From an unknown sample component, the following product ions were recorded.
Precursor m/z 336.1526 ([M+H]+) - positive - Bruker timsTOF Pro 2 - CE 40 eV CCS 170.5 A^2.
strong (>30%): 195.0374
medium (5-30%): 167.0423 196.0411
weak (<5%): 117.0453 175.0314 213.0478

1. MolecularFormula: C17H19F2N3O2
2. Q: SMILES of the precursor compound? O=C(c1cccc2[nH]c(C(F)F)nc12)N(CC1CCOC1)C1CC1
